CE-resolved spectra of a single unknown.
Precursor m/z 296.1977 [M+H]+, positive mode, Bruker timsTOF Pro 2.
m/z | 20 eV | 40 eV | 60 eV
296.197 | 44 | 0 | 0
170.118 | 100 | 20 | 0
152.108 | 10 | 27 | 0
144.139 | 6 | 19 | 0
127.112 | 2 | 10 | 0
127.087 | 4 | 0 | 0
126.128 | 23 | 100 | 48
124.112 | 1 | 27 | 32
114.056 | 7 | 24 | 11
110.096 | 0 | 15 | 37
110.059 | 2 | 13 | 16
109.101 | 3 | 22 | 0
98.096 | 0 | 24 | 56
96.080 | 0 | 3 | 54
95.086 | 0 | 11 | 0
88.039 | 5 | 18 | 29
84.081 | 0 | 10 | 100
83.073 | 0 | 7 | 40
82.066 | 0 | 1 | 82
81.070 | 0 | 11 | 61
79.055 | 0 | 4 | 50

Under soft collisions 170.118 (C9H16NO2+) leads; under hard collisions 84.081 (C5H10N+) leads.
Q: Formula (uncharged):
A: C15H25N3O3
Q: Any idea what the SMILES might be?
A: CCc1onc(C)c1NC(=O)N1CCCC(CC)(CO)C1
